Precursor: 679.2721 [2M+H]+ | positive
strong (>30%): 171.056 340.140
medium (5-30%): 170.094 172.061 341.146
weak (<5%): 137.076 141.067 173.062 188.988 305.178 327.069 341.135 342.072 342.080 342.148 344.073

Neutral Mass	339.1331
Formula	C17H17N5O3
Smiles	C1COC(c2nnc(C)o2)CN1C(=O)c1c[nH]nc1-c1ccccc1
Instrument	Bruker timsTOF Pro 2
Collision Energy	40 eV
Ccs	235.1
